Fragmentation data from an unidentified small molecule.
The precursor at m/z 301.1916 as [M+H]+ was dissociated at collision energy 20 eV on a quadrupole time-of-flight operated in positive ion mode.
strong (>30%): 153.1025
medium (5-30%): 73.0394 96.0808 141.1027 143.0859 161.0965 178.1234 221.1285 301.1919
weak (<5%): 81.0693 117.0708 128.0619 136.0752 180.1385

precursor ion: C18H25N2O2+
formula: C18H24N2O2
groups: urea; benzene ring
name: 1-(cyclohex-2-en-1-yl)-3-{[(2R,3S)-2-phenyloxolan-3-yl]methyl}urea
smiles: O=C(NCC1CCOC1c1ccccc1)NC1C=CCCC1
